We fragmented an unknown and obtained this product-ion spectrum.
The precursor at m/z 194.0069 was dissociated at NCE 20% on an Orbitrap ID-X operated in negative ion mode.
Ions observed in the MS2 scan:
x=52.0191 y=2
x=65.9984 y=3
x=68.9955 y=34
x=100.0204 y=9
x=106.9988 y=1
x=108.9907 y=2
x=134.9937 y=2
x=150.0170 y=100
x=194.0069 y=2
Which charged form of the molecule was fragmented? [M-H]-. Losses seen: CO2 (carbon dioxide) to 150.0170. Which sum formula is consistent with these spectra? C6H4F3NO3. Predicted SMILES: o1nc(C)c(C(=O)O)c1C(F)(F)F.
